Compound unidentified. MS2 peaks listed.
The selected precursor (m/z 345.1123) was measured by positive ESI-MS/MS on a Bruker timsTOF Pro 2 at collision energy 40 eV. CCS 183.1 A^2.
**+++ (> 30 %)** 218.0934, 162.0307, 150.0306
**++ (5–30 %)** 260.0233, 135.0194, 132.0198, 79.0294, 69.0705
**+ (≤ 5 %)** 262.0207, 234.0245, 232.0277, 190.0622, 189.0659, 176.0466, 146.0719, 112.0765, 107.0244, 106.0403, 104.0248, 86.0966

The [M+H]+ assignment implies a neutral mass of 345.1123 - 1.0073 = 344.1050 Da.
Mass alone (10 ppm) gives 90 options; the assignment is C17H17ClN4O2, error +3.0 ppm, RDBE 11.
Here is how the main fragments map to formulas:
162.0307 C7H4N3O2+, loss of C10H14ClN
150.0306 C6H4N3O2+, loss of C11H14ClN
132.0198 C6H2N3O+, loss of C11H16ClNO
79.0294 C4H3N2+, loss of C13H15ClN2O2
69.0705 C5H9+, loss of C12H9ClN4O2
Cleavage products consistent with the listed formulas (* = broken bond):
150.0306 *NC(=O)c1nccnc1C(*)=O
79.0294 *c1nccnc1*
69.0705 *CCC(C)C*
What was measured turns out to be O=C(c1nccnc1C(=O)Nc1ccc(Cl)cc1)N1CCC(C)C1, i.e. C17H17ClN4O2.
